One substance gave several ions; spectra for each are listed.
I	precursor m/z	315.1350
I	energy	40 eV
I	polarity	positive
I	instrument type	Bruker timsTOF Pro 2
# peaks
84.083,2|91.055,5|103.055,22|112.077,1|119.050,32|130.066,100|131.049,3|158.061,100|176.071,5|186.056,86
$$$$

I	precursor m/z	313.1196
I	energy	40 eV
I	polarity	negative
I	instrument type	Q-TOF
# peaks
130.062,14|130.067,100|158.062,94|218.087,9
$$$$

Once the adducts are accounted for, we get 314.1277 from 315.1350 as [M+H]+; 314.1269 from 313.1196 as [M-H]-.
formula: C17H18N2O4
fragments: from the [M-H]- precursor, 158.062 C10H8NO-; 130.067 C9H8N-
smiles: Cc1ccc(-c2ocnc2C(=O)N2CCCC(C(=O)O)C2)cc1
